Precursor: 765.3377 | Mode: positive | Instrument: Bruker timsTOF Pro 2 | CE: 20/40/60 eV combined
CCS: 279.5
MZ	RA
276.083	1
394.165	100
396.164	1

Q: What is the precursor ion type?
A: [2M+Na]+
Q: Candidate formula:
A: C22H21N5O
Q: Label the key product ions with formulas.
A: 394.165 C22H21N5NaO+
Q: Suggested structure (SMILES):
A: N#Cc1cnn(-c2ccccc2)c1NC(=O)CN1CCC1Cc1ccccc1
Q: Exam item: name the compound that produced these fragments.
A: 2-(2-benzylazetidin-1-yl)-N-(4-cyano-1-phenyl-1H-pyrazol-5-yl)acetamide
